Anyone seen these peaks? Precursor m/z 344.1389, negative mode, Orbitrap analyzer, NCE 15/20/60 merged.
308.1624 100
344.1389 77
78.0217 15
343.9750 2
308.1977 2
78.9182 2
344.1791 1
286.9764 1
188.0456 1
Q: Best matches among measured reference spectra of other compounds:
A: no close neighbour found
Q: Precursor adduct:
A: [M+Cl]-
Q: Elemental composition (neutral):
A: C16H19N7
Q: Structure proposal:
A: c1ccc(CN2CCC(Nc3ccc4nnnn4n3)CC2)cc1
